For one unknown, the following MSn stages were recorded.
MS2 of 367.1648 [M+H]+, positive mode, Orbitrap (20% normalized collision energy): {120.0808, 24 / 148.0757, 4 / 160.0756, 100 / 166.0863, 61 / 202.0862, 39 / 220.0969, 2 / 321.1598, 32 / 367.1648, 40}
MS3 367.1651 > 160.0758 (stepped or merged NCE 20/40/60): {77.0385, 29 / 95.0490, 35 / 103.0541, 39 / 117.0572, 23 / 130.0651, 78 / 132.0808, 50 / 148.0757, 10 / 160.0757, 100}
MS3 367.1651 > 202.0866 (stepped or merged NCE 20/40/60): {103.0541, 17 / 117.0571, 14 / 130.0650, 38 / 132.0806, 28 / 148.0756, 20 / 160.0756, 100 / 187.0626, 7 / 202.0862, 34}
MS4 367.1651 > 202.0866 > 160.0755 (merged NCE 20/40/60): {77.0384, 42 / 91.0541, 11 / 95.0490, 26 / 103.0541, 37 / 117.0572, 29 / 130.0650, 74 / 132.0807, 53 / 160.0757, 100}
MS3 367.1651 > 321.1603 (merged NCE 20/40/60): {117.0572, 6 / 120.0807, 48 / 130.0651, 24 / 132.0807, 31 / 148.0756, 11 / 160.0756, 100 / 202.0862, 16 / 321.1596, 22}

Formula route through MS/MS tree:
C21H23N2O4+ -(C11H13NO3)-> C10H10NO+
C21H23N2O4+ -(C9H11NO2)-> C12H12NO2+ -(C2H2O)-> C10H10NO+
C21H23N2O4+ -(CH2O2)-> C20H21N2O2+
Q: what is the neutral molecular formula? C21H22N2O4. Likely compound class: Organic acids and derivatives > Carboxylic acids and derivatives > Amino acids, peptides, and analogues. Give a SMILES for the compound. COc1cccc2ccn(CCC(=O)NC(Cc3ccccc3)C(=O)O)c12. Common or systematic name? EiM08-13459.
